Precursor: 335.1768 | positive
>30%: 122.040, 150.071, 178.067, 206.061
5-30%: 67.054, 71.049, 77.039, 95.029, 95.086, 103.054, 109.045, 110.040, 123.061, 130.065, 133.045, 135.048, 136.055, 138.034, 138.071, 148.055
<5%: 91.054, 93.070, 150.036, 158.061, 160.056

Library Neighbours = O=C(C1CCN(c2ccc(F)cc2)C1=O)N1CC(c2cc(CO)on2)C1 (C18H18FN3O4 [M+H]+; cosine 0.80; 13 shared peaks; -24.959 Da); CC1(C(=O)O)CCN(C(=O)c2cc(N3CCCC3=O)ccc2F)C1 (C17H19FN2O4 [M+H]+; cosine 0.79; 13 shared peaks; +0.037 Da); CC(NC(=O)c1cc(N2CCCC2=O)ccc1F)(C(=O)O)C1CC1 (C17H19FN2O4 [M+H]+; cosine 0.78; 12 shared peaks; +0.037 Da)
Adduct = [M+H]+
Formula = C18H23FN2O3
Fragments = 206.061 C11H9FNO2+; 178.067 C10H9FNO+; 150.071 C9H9FN+; 122.040 C7H5FN+; 95.029 C6H4F+
Diagnostic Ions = 109.045 = fluorobenzyl
Smiles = O=C(NCCC1CCCCO1)C1CCN(c2ccc(F)cc2)C1=O
Instrument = Bruker timsTOF Pro 2
Collision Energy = 60 eV
Ccs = 182.6
